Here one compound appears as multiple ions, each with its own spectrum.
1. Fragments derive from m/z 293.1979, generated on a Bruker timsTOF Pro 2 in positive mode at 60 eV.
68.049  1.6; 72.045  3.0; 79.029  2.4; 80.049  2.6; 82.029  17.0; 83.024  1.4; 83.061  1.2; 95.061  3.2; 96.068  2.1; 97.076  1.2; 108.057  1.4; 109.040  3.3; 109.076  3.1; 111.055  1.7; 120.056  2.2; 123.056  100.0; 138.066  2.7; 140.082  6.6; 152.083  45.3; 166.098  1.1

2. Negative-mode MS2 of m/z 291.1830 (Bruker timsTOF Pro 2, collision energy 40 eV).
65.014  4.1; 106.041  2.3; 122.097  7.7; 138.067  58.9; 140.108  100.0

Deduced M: 292.1906 from 293.1979 as [M+H]+; 292.1903 from 291.1830 as [M-H]-.
1. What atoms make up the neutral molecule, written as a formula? C15H24N4O2
2. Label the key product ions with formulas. from the [M+H]+ precursor, 152.083 C7H10N3O+; 140.082 C6H10N3O+; 123.056 C6H7N2O+; 109.040 C5H5N2O+; 82.029 C4H4NO+
3. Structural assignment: c1(C)cc(NCCC(=O)NC2CCCCC2)nc(OC)n1
